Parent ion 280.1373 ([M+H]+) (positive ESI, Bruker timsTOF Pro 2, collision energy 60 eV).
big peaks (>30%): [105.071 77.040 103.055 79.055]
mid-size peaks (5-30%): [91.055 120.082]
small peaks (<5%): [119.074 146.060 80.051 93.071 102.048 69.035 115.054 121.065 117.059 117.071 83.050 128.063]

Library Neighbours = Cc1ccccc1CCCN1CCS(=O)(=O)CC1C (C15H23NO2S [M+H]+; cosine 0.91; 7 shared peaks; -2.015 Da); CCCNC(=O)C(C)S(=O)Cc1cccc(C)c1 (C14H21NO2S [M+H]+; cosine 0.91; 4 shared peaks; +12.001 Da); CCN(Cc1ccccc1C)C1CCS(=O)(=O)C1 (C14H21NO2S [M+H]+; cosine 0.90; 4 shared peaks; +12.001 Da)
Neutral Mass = 279.1293
Formula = C15H21NO2S
Fragments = 105.071 C8H9+, 103.055 C8H7+, 91.055 C7H7+, 79.055 C6H7+, 77.040 C6H5+
Smiles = CSCc1cccc(CNC(=O)C2CCOC2C)c1
